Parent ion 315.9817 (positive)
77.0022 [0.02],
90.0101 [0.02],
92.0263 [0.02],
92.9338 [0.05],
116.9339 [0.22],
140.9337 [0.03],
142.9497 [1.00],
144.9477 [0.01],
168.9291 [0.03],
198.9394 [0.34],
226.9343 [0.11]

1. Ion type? [M+H]+
2. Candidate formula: C11H10BrNO5
3. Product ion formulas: 226.9343 C8H4BrO3+, 198.9394 C7H4BrO2+, 142.9497 C5H4Br+
4. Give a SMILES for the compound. CC(NC(=O)c1cc(Br)c2c(c1)OCO2)C(=O)O
5. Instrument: Bruker timsTOF Pro 2
6. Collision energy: 60 eV
7. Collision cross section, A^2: 160.3
